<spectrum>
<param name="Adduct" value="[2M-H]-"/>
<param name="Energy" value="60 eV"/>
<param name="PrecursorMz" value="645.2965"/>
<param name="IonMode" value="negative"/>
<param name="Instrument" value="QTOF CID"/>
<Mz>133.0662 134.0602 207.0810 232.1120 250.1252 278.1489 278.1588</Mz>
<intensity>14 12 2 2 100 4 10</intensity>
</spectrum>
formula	C20H21NO3
groups	carboxylic acid, amide, benzene ring
smiles	Cc1ccccc1C1(NC(=O)c2cccc(CC(=O)O)c2)CCC1
